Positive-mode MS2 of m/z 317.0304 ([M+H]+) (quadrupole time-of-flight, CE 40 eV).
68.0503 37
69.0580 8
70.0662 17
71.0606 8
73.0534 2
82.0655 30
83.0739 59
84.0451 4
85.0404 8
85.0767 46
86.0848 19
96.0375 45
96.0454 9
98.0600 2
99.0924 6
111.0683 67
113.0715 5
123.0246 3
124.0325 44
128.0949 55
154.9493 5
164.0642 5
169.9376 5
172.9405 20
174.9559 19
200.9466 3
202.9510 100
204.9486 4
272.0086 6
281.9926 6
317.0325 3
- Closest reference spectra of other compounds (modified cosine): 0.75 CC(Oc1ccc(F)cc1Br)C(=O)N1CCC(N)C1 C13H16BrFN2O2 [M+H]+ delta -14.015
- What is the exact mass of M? 316.0223
- Formula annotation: C12H14BrFN2O2
- Main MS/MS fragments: 202.9510 C7H5BrFO+; 111.0683 C6H9NO+; 83.0739 C5H9N+
- How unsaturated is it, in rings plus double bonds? 6
- Identify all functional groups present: amide, primary amine, benzene ring, pyrrolidine, aryl fluoride, aryl bromide
- Structure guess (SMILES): Fc1cc(Br)ccc1OCC(=O)N1CCC(N)C1
- Which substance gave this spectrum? 1-(3-aminopyrrolidin-1-yl)-2-(4-bromo-2-fluorophenoxy)ethan-1-one
